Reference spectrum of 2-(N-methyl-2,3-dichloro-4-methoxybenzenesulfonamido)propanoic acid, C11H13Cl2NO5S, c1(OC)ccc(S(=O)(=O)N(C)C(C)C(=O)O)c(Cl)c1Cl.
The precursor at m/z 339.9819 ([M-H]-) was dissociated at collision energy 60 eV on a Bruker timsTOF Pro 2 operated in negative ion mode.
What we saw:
63.964 2 O2S-
64.972 32 HO2S-
100.042 4 C4H6NO2-
144.960 12
151.991 100
160.959 12
162.058 10
165.020 5
175.943 19
188.940 6
188.974 21
251.924 5
